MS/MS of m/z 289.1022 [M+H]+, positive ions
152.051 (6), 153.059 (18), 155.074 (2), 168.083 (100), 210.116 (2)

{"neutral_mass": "288.0944", "candidate_formulas": "C12H17FN2O3S (+1.8 ppm), C11H20Cl2F2N2 (-7.8 ppm), C12H20ClF3S (+7.9 ppm); 44 CHNOPSFCl formulas within 10 ppm", "formula": "C12H17FN2O3S", "fragments": "168.083 C9H11FNO+, 152.051 C8H7FNO+", "smiles": "COc1cc(F)ccc1N1CCN(S(C)(=O)=O)CC1", "instrument": "Bruker timsTOF Pro 2", "collision_energy": "40 eV", "ccs": "159.9"}
